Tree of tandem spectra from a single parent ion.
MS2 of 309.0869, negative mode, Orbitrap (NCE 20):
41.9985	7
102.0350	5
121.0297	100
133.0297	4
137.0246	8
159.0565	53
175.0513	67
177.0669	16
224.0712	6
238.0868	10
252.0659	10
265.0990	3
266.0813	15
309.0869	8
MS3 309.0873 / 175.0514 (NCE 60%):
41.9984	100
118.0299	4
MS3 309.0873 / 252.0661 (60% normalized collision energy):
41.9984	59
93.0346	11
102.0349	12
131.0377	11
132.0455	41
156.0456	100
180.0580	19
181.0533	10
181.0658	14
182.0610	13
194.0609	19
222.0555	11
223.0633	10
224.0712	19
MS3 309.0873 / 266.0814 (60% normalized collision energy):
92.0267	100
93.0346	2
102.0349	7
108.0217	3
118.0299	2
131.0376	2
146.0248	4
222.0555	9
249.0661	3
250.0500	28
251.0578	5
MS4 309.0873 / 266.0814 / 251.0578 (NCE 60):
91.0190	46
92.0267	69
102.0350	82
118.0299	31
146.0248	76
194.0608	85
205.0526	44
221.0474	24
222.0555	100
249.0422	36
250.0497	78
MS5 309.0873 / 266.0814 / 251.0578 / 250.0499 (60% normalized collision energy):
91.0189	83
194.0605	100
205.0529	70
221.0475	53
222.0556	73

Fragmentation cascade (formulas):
C17H13N2O4-, minus C8H6O2 gives C9H7N2O2-
C17H13N2O4-, minus C2H3NO gives C15H10NO3-
C17H13N2O4-, minus CHNO gives C16H12NO3-, minus CH3 gives C15H9NO3-, minus H gives C15H8NO3-
Adduct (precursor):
[M-H]-
Molecular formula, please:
C17H14N2O4
What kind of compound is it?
Benzodiazepines / 1,4-benzodiazepines
Assign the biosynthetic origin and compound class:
Alkaloids; Anthranilic acid alkaloids; Benzodiazepine alkaloids
Tentative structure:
CN1C(=O)c2ccccc2NC(=O)C12OC2c1cccc(O)c1
Proposed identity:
(-)-Cyclopenol
Common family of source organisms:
Trichocomaceae
